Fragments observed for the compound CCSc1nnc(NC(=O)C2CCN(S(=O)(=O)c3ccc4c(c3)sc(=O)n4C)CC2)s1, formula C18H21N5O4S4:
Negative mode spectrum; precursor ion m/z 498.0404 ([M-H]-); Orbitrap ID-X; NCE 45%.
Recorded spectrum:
strong (>30%): 379.0538
medium (5-30%): 130.9613 227.9789 242.9905
weak (<5%): 57.9753 150.0669
